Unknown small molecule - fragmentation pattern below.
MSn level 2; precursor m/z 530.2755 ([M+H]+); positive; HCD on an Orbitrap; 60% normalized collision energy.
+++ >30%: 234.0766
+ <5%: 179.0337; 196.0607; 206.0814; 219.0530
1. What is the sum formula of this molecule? C29H39NO8
2. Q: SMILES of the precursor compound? COc1cc2c(c(O)c1OCC=C(C)CCC=C(C)CCC=C(C)C)CN(C(CCC(=O)O)C(=O)O)C2=O
